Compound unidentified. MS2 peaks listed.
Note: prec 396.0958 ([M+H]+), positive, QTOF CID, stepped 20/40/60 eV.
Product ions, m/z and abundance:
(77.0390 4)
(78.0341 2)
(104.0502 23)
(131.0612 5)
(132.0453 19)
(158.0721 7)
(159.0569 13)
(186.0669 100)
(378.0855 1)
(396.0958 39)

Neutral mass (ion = [M+H]+): 396.0958 - 1.0073 = 395.0885 Da.
formula_candidates=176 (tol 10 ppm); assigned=C19H17N5OS2; error=+2.7 ppm; rdbe=14
Going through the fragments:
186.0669 C10H8N3O+, loss of C9H10N2S2
158.0721 C9H8N3+, loss of C10H10N2OS2
132.0453 C8H6NO+, loss of C11H12N4S2
104.0502 C7H6N+, loss of C12H12N4OS2
77.0390 C6H5+, loss of C13H13N5OS2; phenyl
Fragment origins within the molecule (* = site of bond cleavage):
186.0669 *C(=O)c1ccc(-n2cncn2)cc1C
158.0721 *c1ccc(-n2cncn2)cc1C
132.0453 *NC(=O)c1ccc(*)cc1C
Everything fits 2-methyl-N-[5-methyl-4-(5-methylthiophen-2-yl)-1,3-thiazol-2-yl]-4-(1H-1,2,4-triazol-1-yl)benzamide, C19H17N5OS2, SMILES Cc1ccc(-c2nc(NC(=O)c3ccc(-n4cncn4)cc3C)sc2C)s1.
